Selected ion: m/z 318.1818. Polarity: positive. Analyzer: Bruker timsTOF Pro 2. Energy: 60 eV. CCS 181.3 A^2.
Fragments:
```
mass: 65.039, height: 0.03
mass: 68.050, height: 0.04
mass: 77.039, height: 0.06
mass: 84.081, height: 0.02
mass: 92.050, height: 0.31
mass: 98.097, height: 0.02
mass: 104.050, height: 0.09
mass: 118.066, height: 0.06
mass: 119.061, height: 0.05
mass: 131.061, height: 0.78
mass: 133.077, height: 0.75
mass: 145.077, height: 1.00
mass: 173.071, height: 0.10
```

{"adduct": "[M+H]+", "formula": "C17H23N3O3", "smiles": "COC(=O)C(CC(C)C)NC(=O)Cn1c(C)nc2ccccc21", "name": "methyl 4-methyl-2-[2-(2-methyl-1H-1,3-benzodiazol-1-yl)acetamido]pentanoate"}
